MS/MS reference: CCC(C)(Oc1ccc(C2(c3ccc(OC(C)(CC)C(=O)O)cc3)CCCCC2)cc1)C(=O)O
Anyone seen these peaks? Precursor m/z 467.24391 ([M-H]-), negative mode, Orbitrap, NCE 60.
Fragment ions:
[99.04459 / 34; 173.09633 / 4; 267.13788 / 100]
